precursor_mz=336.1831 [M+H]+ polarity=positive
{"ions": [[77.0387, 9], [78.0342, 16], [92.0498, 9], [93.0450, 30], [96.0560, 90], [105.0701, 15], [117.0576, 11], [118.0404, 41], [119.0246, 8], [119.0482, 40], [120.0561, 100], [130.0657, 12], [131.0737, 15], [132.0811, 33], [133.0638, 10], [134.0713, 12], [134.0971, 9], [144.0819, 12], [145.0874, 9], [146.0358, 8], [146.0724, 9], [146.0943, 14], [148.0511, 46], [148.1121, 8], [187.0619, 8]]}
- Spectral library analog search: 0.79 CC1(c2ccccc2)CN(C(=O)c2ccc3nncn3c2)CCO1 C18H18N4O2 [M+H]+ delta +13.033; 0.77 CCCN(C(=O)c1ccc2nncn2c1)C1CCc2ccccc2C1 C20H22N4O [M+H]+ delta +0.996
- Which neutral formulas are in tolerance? C19H21N5O (+3.6 ppm), C16H25N5OS (-6.4 ppm), C17H31Cl2NO (-7.3 ppm); 25 CHNOPSFCl formulas within 10 ppm
- Give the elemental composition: C19H21N5O
- Translate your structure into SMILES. Cc1ccc(C)c(N2CCN(C(=O)c3ccc4nncn4c3)CC2)c1
- Which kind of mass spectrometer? Bruker timsTOF Pro 2
- Collision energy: 60 eV
- CCS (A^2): 194.2
